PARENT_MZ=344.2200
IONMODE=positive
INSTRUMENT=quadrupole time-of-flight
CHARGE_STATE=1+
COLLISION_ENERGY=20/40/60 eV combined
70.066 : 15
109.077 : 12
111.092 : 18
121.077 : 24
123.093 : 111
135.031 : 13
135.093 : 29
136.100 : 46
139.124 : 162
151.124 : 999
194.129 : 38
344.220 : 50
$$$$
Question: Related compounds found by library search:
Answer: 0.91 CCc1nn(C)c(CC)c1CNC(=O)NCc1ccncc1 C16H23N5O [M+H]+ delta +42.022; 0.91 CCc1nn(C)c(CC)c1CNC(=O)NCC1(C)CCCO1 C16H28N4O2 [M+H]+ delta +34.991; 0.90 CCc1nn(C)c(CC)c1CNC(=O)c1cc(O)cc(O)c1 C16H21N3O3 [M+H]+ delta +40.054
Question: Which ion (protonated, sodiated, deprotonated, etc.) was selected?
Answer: [M+H]+
Question: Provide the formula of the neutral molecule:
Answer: C17H25N7O
Question: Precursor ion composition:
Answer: C17H26N7O+
Question: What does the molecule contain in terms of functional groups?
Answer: nitrile; urea; pyrazole
Question: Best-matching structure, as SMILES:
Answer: CCc1nn(C)c(CC)c1CNC(=O)Nc1nn(C(C)C)cc1C#N
